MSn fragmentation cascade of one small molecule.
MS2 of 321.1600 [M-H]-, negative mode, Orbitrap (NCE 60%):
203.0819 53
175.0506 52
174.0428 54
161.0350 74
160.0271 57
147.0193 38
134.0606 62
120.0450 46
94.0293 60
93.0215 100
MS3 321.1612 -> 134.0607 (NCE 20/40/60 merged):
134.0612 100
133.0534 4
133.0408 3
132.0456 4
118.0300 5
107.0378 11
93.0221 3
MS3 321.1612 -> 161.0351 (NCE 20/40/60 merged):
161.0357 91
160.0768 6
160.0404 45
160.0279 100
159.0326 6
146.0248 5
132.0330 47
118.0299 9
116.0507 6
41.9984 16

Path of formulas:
C20H21N2O2- -(C12H13NO)-> C8H8NO-
C20H21N2O2- -(C12H16)-> C8H5N2O2-
Question: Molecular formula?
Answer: C20H22N2O2
Question: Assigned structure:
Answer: Cc1ccccc1C1CC(N(C(=O)c2cncc(O)c2)C2CC2)C1
